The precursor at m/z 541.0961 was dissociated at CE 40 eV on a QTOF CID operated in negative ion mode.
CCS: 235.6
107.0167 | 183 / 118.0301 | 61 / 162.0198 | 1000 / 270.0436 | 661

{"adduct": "[2M-H]-", "formula": "C11H13NO5S", "fragments": "270.0436 C11H12NO5S-, 162.0198 C8H4NO3-, 118.0301 C7H4NO-, 107.0167 C3H7O2S-", "smiles": "CC(C(=O)Nc1cccc(C(=O)O)c1)S(C)(=O)=O"}
